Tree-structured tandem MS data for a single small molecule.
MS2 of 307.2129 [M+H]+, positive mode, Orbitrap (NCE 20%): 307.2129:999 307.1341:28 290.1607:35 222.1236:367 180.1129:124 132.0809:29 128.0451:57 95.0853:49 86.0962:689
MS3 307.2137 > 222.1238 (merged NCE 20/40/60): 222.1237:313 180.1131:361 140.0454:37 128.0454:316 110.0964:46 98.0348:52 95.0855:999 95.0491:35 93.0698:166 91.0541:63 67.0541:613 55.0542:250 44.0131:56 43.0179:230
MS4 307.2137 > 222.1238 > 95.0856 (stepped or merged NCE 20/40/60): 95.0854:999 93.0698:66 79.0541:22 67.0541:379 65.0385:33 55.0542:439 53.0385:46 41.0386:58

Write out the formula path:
C16H27N4O2+ -(C5H11N)-> C11H16N3O2+ -(C4H5N3O2)-> C7H11+
- Neutral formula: C16H26N4O2
- Resolved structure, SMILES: Cc1nc(C(=O)NCC2(N3CCCCC3)CCCCC2)no1
